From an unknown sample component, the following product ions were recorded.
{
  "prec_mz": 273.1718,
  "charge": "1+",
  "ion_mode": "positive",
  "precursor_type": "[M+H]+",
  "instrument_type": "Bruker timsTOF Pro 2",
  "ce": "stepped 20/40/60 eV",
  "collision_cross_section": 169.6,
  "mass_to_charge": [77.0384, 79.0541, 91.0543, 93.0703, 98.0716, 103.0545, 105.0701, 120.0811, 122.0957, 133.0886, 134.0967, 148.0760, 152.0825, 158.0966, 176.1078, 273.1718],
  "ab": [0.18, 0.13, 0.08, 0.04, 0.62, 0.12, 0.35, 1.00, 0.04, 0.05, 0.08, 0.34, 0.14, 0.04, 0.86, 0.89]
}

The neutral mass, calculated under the [M+H]+ assumption, is 273.1718 - 1.0073 = 272.1645 Da.
My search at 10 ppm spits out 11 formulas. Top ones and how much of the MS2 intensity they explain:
C12H21FN4O2 -1.2 ppm, 66%
C15H20N4O +3.0 ppm, 99%
C8H17FN10 +8.7 ppm, 66%
C15H20N4O accounts for m/z 176.1078 as C11H14NO+, something the runner-up C8H17FN10 cannot do.
With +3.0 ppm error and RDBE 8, C15H20N4O fits the fragments better than the alternatives.
Assign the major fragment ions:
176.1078 C11H14NO+, loss of C4H7N3
148.0760 C9H10NO+, loss of C6H11N3
120.0811 C8H10N+, loss of C7H11N3O
105.0701 C8H9+, loss of C7H12N4O
98.0716 C4H8N3+, loss of C11H13NO
Putative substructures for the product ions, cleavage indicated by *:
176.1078 *CCC(=O)Nc1ccc(C)cc1C
148.0760 *C(=O)Nc1ccc(C)cc1C
120.0811 *Nc1ccc(C)cc1C
105.0701 *c1ccc(C)cc1C
We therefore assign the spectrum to Cc1ccc(NC(=O)CCn2nc(C)nc2C)c(C)c1, a compound of formula C15H20N4O.
